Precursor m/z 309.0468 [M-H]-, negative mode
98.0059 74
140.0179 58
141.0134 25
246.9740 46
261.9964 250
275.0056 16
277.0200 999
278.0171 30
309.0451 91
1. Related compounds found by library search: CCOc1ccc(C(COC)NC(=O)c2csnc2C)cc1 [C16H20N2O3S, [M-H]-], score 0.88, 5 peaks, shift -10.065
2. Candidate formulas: C7H14F3N2O6P (-0.3 ppm), C14H15ClN2O2S (-0.6 ppm), C13H12FN2O4P (+7.1 ppm), C10H15ClN2O7 (-8.7 ppm); 80 CHNOPSFCl formulas within 10 ppm
3. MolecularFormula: C14H15ClN2O2S
4. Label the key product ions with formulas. 277.0200 C13H10ClN2OS-, 261.9964 C12H7ClN2OS-, 98.0059 C4H4NS-
5. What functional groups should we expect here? amide, methoxy, benzene ring, aryl chloride
6. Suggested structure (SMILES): COCC(NC(=O)c1csnc1C)c1ccc(Cl)cc1
7. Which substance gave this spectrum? N-[1-(4-chlorophenyl)-2-methoxyethyl]-3-methyl-1,2-thiazole-4-carboxamide
8. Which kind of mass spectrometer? Bruker timsTOF Pro 2
9. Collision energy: 20 eV
10. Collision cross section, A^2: 191.0
